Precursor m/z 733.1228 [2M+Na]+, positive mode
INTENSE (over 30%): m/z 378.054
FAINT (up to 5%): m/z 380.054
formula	C14H17N3O4S2
instrument	Bruker timsTOF Pro 2
collision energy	20 eV
ccs	246.8
